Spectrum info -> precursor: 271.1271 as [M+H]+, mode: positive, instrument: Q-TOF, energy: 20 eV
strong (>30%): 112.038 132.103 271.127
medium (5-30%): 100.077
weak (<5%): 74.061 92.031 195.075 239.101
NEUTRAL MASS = 270.1191
FRAGMENTS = 239.101 C9H14F3N2O2+; 132.103 C6H14NO2+; 112.038 C3H5F3N+; 100.077 C5H10NO+; 92.031 C3H4F2N+
NEUTRAL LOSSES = CH4O (methanol) to 239.101
DIAGNOSTIC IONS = 100.077 = methylene-morpholinium
FORMULA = C10H17F3N2O3
RDBE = 2
SMILES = COCC1CN(C(=O)CNCC(F)(F)F)CCO1
